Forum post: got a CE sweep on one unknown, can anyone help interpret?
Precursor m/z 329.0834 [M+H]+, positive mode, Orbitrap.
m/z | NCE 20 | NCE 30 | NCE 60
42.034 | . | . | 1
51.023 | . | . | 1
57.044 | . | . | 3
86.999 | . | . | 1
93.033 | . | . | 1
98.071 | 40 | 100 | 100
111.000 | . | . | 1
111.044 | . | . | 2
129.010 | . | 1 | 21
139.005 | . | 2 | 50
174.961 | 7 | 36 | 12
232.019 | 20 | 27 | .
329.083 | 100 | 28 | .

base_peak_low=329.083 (C13H18ClN4O2S+); base_peak_high=98.071 (C4H8N3+)
FRAGMENTS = 232.019 C9H11ClNO2S+; 174.961 C6H4ClO2S+; 98.071 C4H8N3+
FORMULA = C13H17ClN4O2S
SMILES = Cc1nc(C)n(C(C)CNS(=O)(=O)c2ccc(Cl)cc2)n1
